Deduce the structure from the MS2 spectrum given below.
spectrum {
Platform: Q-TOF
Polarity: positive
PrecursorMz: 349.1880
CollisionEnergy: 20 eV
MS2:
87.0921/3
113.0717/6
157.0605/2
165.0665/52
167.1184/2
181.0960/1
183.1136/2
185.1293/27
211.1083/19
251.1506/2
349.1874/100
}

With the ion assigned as [M+H]+, the free molecule has mass 349.1880 - 1.0073 = 348.1807.
39 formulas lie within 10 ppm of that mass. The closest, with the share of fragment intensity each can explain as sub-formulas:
C10H24N10O2S +0.8 ppm, 100%
C17H24N4O4 +2.8 ppm, 100%
C15H21FN8O -4.3 ppm, 100%
Coverage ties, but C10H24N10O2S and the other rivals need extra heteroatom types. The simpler C17H24N4O4 is right (+2.8 ppm; RDBE 8).
Explaining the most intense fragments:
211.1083 C10H15N2O3+, loss of C7H10N2O
185.1293 C9H17N2O2+, loss of C8H8N2O2
165.0665 C8H9N2O2+, loss of C9H16N2O2
113.0717 C5H9N2O+, loss of C12H16N2O3
87.0921 C4H11N2+, loss of C13H14N2O4
Substructures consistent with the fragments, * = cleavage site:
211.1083 *C(=O)N1CCN(C(=O)C2CCCO2)CC1
185.1293 *N1CCN(C(=O)C2CCCO2)CC1
165.0665 *C(=O)Nc1ccc(OC)nc1C
87.0921 *N1CCN(*)CC1
Answer: C17H24N4O4, C1COC(C(=O)N2CCN(C(=O)Nc3ccc(OC)nc3C)CC2)C1
Stereoisomers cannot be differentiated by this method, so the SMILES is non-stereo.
